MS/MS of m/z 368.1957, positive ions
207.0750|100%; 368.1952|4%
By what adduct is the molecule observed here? [M+H]+
Elemental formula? C19H24F3N3O
Best-matching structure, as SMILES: Cc1nn(C)c(OCC(F)(F)F)c1CN1CCC(Cc2ccccc2)C1
Instrument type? Bruker timsTOF Pro 2
Collision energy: 20 eV
CCS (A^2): 183.0
